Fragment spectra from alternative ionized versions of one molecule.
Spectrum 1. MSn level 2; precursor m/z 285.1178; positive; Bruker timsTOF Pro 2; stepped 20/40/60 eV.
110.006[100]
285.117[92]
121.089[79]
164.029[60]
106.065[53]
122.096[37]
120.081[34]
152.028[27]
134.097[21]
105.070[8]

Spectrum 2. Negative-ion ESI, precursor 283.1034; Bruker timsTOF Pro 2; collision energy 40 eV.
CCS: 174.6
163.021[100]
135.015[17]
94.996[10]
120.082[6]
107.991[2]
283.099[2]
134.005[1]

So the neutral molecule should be 284.1105 from 285.1178 as [M+H]+, 284.1107 from 283.1034 as [M-H]-.
Predicted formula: C15H16N4S. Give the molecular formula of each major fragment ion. from the [M-H]- precursor, 163.021 C7H5N3S-; 120.082 C8H10N-. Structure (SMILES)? c1c(C)ccc(C)c1NCc1nc(-c2cccs2)n[nH]1.
